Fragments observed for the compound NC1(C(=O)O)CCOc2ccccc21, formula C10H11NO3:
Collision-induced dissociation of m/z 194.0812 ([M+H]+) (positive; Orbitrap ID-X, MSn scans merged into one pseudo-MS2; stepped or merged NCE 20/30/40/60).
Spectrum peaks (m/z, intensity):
51.0229 8
65.0385 34 C5H5+
77.0385 15 C6H5+
91.0541 61 C7H7+
93.0699 8 C7H9+
95.0490 13 C6H7O+
103.0541 33 C8H7+
121.0649 33 C8H9O+
131.0491 45 C9H7O+
147.0441 100 C9H7O2+
149.0598 8 C9H9O2+
177.0549 50 C10H9O3+
